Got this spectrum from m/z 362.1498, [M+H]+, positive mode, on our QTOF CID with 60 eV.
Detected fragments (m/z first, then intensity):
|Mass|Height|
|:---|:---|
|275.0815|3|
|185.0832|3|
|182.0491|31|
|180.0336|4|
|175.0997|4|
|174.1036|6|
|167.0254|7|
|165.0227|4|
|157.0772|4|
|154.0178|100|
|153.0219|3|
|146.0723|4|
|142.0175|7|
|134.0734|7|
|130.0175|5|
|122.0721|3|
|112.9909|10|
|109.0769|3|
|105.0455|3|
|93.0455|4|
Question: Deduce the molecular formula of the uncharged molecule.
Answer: C16H20ClN7O
Question: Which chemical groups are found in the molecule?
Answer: amide; aniline nitrogen; pyrrolidine; pyrimidine; aryl chloride
Question: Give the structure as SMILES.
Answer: CNC(=O)c1nc(C)c(C)c(N2CCC(Nc3ncc(Cl)cn3)C2)n1
